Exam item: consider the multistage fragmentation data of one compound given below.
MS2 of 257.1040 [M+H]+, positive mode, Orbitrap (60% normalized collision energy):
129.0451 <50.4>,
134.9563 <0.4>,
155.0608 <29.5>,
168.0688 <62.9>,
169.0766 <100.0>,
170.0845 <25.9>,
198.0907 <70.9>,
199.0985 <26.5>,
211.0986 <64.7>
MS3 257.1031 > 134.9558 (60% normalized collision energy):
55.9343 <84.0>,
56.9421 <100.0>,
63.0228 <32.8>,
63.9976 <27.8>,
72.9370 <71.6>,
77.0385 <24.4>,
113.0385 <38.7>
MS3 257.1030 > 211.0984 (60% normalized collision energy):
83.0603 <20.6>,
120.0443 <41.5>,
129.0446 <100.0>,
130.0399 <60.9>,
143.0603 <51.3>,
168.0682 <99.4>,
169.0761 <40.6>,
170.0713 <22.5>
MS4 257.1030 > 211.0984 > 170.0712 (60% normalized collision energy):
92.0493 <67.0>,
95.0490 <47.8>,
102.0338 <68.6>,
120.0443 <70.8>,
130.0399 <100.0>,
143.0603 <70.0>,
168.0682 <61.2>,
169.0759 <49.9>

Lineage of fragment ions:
C13H13N4O2+ -(CH2O2)-> C12H11N4+ -(C2H3N)-> C10H8N3+
Which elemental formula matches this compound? C13H12N4O2. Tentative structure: c1cc(-c2nc3ccccc3n2CC(=O)O)nn1C.
